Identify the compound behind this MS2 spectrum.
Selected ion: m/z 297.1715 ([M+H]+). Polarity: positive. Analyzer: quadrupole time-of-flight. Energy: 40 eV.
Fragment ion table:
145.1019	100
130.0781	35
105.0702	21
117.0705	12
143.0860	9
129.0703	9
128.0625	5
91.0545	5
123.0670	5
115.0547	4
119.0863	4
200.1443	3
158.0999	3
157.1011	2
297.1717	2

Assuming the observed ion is [M+H]+, M is 297.1715 - 1.0073 = 296.1642 Da.
Accurate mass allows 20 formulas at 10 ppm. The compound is C17H20N4O (+1.7 ppm, 10 rings plus double bonds).
Annotated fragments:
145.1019 C11H13+, loss of C6H8N4O
143.0860 C11H11+, loss of C6H10N4O
130.0781 C10H10+, loss of C7H11N4O
129.0703 C10H9+, loss of C7H12N4O
128.0625 C10H8+, loss of C7H13N4O
117.0705 C9H9+, loss of C8H12N4O
105.0702 C8H9+, loss of C9H12N4O
Fragment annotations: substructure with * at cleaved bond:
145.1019 *C1(c2cc(C)cc(C)c2)CC1
143.0860 *C1(c2cc(C)cc(C)c2)CC1
105.0702 *c1cc(C)cc(C)c1
The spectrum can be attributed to 7-[1-(3,5-dimethylphenyl)cyclopropanecarbonyl]-5H,6H,7H,8H-[1,2,4]triazolo[4,3-a]pyrazine, C17H20N4O, Cc1cc(C)cc(C2(C(=O)N3CCn4cnnc4C3)CC2)c1.
